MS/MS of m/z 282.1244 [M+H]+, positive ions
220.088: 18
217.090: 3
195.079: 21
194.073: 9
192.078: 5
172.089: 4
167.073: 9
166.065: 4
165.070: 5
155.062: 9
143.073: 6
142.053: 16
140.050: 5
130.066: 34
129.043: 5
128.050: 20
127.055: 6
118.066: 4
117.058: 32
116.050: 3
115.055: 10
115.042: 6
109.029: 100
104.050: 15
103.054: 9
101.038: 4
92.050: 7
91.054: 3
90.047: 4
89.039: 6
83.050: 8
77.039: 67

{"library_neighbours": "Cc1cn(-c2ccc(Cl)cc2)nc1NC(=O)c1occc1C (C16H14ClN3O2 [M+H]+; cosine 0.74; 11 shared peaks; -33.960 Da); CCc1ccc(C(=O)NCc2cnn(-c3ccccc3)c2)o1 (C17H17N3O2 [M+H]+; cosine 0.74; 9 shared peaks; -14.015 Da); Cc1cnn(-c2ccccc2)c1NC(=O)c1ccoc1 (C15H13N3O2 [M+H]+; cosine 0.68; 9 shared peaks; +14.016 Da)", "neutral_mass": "281.1164", "formula": "C16H15N3O2", "smiles": "Cc1ccc(C(=O)Nc2nn(-c3ccccc3)cc2C)o1", "name": "5-methyl-N-(4-methyl-1-phenyl-1H-pyrazol-3-yl)furan-2-carboxamide", "instrument": "Bruker timsTOF Pro 2", "collision_energy": "60 eV", "ccs": "166.8"}
